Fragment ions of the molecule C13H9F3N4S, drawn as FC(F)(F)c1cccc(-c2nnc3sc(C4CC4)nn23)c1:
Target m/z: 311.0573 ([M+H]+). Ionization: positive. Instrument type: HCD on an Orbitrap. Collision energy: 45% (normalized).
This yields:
# Ion m/z	height	ion
271.0261	100.0	C10H6F3N4S+
85.0105	93.1
172.0369	69.8
311.0573	54.2	C13H10F3N4S+
41.0386	22.6	C3H5+
229.0042	18.0
245.0229	17.9
67.0415	14.6
